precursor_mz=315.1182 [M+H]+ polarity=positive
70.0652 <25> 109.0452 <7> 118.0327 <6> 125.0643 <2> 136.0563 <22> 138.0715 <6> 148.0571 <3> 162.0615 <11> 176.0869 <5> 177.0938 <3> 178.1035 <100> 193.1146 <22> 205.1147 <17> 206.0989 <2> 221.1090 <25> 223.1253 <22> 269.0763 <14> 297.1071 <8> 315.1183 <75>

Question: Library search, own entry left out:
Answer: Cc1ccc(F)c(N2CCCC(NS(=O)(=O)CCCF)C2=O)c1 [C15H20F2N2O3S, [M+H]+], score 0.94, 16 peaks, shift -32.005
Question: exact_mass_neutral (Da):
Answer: 314.1100
Question: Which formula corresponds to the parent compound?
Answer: C14H19FN2O3S
Question: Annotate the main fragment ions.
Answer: 221.1090 C12H14FN2O+, 178.1035 C11H13FN+, 70.0652 C4H8N+
Question: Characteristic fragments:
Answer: 109.0452 = fluorobenzyl
Question: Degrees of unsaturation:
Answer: 6
Question: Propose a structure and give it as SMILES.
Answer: Cc1ccc(F)c(N2CCCC(NS(=O)(=O)CC)C2=O)c1
Question: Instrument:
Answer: Bruker timsTOF Pro 2
Question: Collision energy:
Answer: 20/40/60 eV combined
Question: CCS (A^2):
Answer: 168.6
